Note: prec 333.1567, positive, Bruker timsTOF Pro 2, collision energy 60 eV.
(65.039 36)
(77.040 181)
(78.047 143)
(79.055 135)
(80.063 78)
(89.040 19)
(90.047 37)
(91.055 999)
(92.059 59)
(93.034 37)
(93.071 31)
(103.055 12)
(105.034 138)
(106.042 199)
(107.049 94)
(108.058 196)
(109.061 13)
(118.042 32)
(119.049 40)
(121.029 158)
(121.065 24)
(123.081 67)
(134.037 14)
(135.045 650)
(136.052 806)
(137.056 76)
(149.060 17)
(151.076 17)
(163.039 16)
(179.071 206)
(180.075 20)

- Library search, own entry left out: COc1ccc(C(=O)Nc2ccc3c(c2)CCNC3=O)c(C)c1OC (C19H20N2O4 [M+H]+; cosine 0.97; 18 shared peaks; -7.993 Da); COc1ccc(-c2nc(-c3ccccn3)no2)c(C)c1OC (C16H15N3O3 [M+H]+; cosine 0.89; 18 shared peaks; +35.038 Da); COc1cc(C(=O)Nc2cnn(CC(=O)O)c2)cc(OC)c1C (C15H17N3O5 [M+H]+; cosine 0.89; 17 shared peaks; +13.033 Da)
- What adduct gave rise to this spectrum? [M+H]+
- Exact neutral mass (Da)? 332.1485
- Candidate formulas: C13H21FN4O5 (-0.5 ppm), C16H20N4O4 (+2.9 ppm), C12H25FO9 (+3.5 ppm); 47 CHNOPSFCl formulas within 10 ppm
- MolecularFormula: C16H20N4O4
- Precursor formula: C16H21N4O4+
- Assign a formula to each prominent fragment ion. 136.052 C6H6N3O+, 135.045 C8H7O2+, 91.055 C7H7+
- IHD? 9
- What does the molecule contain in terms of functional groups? amide; methoxy; benzene ring
- Resolved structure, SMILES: COc1ccc(C(=O)NC2CCOC2c2ncn[nH]2)c(C)c1OC
